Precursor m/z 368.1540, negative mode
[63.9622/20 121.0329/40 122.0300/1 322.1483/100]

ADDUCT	[M+HCOO]-
FORMULA	C17H25NO3S
SMILES	CC(C)CS(=O)(=O)CCC(=O)NCC1(c2ccccc2)CC1
INSTRUMENT	Bruker timsTOF Pro 2
COLLISION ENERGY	stepped 20/40/60 eV
CCS	187.7
